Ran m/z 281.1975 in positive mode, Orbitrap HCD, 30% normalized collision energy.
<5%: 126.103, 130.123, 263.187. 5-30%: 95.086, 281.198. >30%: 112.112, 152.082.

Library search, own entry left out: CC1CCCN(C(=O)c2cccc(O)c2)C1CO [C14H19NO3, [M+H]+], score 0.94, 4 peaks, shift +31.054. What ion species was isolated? [M+H]+. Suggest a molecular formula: C14H24N4O2. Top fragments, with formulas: 152.082 C7H10N3O+; 112.112 C7H14N+; 95.086 C7H11+. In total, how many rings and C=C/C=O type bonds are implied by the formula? 5. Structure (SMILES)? CCc1nn(C)cc1NC(=O)NCC1(O)CCCCC1.
